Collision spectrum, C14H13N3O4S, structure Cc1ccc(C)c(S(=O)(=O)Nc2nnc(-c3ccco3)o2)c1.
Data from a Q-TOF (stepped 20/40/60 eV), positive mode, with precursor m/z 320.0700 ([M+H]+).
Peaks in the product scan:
77.0385 (21), 79.0541 (19), 103.0546 (14), 105.0702 (100), 151.0384 (2), 169.0321 (13), 320.0707 (22)
